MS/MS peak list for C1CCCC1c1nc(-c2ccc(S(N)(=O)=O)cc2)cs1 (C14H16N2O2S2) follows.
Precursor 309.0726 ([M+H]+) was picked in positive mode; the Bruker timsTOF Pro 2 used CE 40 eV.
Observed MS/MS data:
strong (>30%): 188.0537 201.0616 229.0923 309.0735
medium (5-30%): 134.0191 187.0455 228.0846 254.0180 280.0339
weak (<5%): 160.0222 161.0296 162.0375 175.0455 200.0537 212.9919 214.0690 241.0103 246.0949 248.0619 267.0262
Collision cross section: 177.7
